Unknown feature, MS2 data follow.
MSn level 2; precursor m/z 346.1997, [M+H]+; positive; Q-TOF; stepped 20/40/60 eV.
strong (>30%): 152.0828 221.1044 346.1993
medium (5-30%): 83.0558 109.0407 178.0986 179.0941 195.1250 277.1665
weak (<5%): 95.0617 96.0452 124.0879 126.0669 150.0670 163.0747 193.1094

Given [M+H]+, one obtains M = 346.1997 - 1.0073 = 345.1924 Da.
Got 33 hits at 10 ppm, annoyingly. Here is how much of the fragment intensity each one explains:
C13H24FN7O3 -0.1 ppm, 97%
C11H26F3N7S +0.5 ppm, 95%
C16H23N7O2 +3.2 ppm, 97%
C20H27NO4 -4.6 ppm, 92%
Equal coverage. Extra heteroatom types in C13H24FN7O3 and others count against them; C16H23N7O2 stands (+3.2 ppm, RDBE 9).
Peak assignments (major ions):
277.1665 C14H21N4O2+, loss of C2H3N3
221.1044 C10H13N4O2+, loss of C6H11N3
195.1250 C9H15N4O+, loss of C7H9N3O
179.0941 C8H11N4O+, loss of C8H13N3O
152.0828 C7H10N3O+, loss of C9H14N4O
Assign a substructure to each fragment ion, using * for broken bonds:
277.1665 *C(C(=O)N1CCN(c2nccc(OC)n2)CC1)C(C)C
221.1044 *C(=O)N1CCN(c2nccc(OC)n2)CC1
195.1250 *N1CCN(c2nccc(OC)n2)CC1
152.0828 *C(=O)C(C(C)C)n1cncn1
Everything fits COc1ccnc(N2CCN(C(=O)C(C(C)C)n3cncn3)CC2)n1, a C16H23N7O2 molecule.
